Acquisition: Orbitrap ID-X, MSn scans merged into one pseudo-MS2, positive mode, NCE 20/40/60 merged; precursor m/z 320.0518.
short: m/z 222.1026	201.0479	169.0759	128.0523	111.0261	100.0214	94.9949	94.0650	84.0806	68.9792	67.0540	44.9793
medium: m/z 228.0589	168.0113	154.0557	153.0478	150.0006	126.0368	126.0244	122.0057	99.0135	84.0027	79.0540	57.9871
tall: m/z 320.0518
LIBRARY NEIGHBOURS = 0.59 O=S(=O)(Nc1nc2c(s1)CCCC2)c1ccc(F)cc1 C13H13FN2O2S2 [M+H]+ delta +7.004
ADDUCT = [M+H]+
FORMULA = C14H13N3O2S2
FRAGMENTS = 228.0589 C12H10N3S+, 154.0557 C7H10N2S+, 126.0244 C5H6N2S+
GROUPS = sulfonamide; benzene ring; thiazole
SMILES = O=S1(=O)N=C(Nc2nc3c(s2)CCCC3)c2ccccc21
